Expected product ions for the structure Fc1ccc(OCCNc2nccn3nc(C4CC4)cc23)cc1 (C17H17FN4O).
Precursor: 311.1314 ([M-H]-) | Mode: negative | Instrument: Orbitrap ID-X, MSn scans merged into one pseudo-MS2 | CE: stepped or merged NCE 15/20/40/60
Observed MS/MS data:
mz_array <- c(111.025, 41.003, 91.019, 63.024, 49.008)
intensity_array <- c(100, 22, 20, 6, 4)
ion <- c(NA, "C2HO-", "C6H3O-", "C5H3-", NA)
